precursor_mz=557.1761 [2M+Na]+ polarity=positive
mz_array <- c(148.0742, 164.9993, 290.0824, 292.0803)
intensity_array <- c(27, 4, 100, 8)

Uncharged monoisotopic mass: 267.0929
What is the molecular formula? C13H17NO3S
What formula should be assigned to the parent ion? C26H34N2NaO6S2+
Q: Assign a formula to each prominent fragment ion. 290.0824 C13H17NNaO3S+; 148.0742 C7H11NNaO+
Detected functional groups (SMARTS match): carboxylic acid, amide, thiophene
Resolved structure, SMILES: CC(CN(C(=O)Cc1ccsc1)C1CC1)C(=O)O
Which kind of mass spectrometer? Bruker timsTOF Pro 2
Energy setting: 40 eV
Collision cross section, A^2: 217.2
